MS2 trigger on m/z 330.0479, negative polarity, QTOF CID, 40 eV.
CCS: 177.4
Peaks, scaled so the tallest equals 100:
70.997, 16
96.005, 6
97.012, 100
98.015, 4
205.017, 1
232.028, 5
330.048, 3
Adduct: [M-H]-
Mass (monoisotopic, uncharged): 331.0546
Formula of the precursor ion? C16H13ClN3OS-
Note: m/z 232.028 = C11H7ClN3O-
Which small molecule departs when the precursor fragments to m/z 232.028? C5H6S
Anyone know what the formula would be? C16H14ClN3OS
DBE: 11
Molecular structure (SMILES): Cc1cc(NC(=O)c2sccc2C)n(-c2cccc(Cl)c2)n1
